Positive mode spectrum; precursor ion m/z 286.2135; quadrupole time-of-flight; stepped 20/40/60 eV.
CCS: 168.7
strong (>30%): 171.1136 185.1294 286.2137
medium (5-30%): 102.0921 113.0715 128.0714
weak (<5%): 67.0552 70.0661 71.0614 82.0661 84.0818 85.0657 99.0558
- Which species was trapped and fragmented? [M+H]+
- Neutral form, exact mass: 285.2052
- Formula: C14H27N3O3
- Parent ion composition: C14H28N3O3+
- Write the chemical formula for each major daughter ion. 185.1294 C9H17N2O2+; 171.1136 C8H15N2O2+; 113.0715 C5H9N2O+
- What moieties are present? alcohol; tertiary amine; urea; morpholine; pyrrolidine
- Best-matching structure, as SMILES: N1(CCNC(=O)N2CCC(CO)C2)CCOCC1(C)C
